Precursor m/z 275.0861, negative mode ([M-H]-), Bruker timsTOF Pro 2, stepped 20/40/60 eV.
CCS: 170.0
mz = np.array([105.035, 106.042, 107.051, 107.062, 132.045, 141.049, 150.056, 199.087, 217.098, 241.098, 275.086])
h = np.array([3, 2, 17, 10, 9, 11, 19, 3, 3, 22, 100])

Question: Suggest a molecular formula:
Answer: C14H16N2O2S
Question: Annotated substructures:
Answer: amide, phenol, benzene ring, thiazole
Question: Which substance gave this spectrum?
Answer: 2-hydroxy-5-methyl-N-[1-(2-methyl-1,3-thiazol-4-yl)ethyl]benzamide
Question: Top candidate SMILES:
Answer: Cc1ccc(O)c(C(=O)NC(C)c2csc(C)n2)c1
